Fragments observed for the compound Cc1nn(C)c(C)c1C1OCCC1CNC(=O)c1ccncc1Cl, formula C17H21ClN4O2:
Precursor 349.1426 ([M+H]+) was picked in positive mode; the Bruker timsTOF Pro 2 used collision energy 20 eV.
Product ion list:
strong (>30%): 83.050 111.092 193.134 239.059
medium (5-30%): 181.134 349.143
weak (<5%): 139.990 169.017
